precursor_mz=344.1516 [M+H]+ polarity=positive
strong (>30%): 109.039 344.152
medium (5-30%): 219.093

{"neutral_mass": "343.1445", "formula": "C17H18FN5O2", "rdbe": "11", "smiles": "Cn1cc(C(=O)NC2CCN(c3nc4c(F)cccc4o3)CC2)cn1", "instrument": "Orbitrap ID-X", "collision_energy": "NCE 20%"}
